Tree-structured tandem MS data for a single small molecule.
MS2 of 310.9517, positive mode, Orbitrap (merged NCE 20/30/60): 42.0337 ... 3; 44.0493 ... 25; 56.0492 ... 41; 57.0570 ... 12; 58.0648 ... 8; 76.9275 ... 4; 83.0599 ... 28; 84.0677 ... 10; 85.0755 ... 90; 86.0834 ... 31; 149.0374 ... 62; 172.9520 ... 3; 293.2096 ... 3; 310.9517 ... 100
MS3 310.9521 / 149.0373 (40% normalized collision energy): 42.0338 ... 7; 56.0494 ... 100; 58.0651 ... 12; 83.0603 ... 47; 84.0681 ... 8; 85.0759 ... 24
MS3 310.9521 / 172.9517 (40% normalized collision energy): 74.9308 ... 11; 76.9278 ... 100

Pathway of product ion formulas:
C8H12BrN2O2S2+, minus C4H3BrS gives C4H9N2O2S+
adduct	[M+H]+
formula	C8H11BrN2O2S2
smiles	O=S(=O)(c1ccc(Br)s1)N1CCNCC1
